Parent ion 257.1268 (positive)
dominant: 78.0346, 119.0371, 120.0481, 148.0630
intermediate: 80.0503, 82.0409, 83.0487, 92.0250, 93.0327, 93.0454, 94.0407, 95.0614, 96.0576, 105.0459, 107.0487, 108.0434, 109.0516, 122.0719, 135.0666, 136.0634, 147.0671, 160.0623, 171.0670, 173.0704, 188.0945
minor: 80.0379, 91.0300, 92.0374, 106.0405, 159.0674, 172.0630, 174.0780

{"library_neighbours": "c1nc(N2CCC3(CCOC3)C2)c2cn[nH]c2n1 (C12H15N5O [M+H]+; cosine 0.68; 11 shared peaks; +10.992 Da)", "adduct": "[M+H]+", "formula": "C11H12N8", "precursor_ion": "C11H13N8+", "fragments": "160.0623 C7H6N5+, 148.0630 C6H6N5+, 122.0719 C6H8N3+, 119.0371 C5H3N4+, 107.0487 C5H5N3+, 95.0614 C5H7N2+, 93.0454 C5H5N2+, 82.0409 C3H4N3+", "smiles": "c1n[nH]c(C2CCCN2c2ncnc3[nH]ncc23)n1", "instrument": "Bruker timsTOF Pro 2", "collision_energy": "60 eV", "ccs": "154.9"}
